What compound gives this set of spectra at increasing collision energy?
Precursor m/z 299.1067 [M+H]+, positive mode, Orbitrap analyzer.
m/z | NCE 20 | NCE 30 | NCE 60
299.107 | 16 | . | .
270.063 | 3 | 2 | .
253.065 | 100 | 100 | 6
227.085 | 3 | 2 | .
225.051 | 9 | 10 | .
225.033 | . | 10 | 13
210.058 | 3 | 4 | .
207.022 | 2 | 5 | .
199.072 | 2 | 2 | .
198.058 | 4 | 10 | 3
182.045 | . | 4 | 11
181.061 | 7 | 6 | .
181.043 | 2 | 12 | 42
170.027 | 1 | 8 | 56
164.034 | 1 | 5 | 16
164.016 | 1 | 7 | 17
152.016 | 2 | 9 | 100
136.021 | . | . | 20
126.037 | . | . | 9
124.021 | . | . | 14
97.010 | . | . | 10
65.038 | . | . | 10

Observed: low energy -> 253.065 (C11H13N2O3S+) base peak; high energy -> 152.016 (C7H6NOS+) base peak.
- For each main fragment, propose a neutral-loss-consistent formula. 253.065 C11H13N2O3S+; 225.033 C9H9N2O3S+; 198.058 C9H12NO2S+; 181.043 C8H9N2OS+; 170.027 C7H8NO2S+; 164.016 C8H6NOS+; 152.016 C7H6NOS+; 136.021 C7H6NS+
- Which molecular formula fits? C13H18N2O4S
- Ontology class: Organoheterocyclic compounds > Thiophenes
- Top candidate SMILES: CCOC(=O)c1c(N)sc2c1CCN(C(=O)OCC)C2
